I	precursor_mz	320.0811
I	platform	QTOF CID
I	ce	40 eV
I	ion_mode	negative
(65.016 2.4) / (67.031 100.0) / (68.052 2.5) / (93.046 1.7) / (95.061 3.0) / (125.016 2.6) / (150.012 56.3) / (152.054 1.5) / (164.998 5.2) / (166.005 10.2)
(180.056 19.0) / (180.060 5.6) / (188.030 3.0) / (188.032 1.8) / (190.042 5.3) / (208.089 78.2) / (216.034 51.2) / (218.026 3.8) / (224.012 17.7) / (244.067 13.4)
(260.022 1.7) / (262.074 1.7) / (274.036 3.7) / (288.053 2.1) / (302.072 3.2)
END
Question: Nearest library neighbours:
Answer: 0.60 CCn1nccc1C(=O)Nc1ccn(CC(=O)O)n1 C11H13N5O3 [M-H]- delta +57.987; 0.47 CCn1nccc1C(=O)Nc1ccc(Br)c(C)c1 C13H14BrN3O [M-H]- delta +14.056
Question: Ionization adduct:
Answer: [M-H]-
Question: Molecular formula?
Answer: C15H16ClN3O3
Question: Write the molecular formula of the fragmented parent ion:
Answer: C15H15ClN3O3-
Question: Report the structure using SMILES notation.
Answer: c1c(Cl)cc(C)c(NC(=O)c2ccnn2CC)c1C(=O)OC
